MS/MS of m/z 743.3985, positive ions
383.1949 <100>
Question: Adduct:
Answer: [2M+Na]+
Question: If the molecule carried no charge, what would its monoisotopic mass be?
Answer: 360.2049
Question: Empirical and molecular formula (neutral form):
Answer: C20H28N2O4
Question: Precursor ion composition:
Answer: C40H56N4NaO8+
Question: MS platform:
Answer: Bruker timsTOF Pro 2
Question: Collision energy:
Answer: 40 eV
Question: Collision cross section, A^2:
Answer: 278.0
